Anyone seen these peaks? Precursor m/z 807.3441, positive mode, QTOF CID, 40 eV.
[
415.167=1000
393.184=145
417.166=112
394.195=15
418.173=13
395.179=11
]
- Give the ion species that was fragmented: [2M+Na]+
- Neutral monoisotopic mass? 392.1770
- Formula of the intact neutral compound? C20H28N2O4S
